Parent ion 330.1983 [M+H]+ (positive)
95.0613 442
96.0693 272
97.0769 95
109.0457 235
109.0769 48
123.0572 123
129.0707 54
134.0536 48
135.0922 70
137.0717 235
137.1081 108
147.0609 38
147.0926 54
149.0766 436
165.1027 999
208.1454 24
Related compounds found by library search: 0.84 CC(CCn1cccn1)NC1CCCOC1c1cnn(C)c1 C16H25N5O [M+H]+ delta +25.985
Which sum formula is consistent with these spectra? C19H24FN3O
Annotate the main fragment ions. 165.1027 C9H13N2O+; 149.0766 C10H10F+; 137.0717 C7H9N2O+; 135.0922 C8H11N2+; 123.0572 C6H7N2O+; 109.0457 C7H6F+; 97.0769 C5H9N2+; 96.0693 C5H8N2+
What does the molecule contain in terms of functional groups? secondary amine; benzene ring; imidazole; aryl fluoride
Structure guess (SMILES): C1C(NC2CCCOC2c2nccn2C)CC1c1ccc(F)cc1
MS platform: Bruker timsTOF Pro 2
Which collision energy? 40 eV
Collision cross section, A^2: 179.6
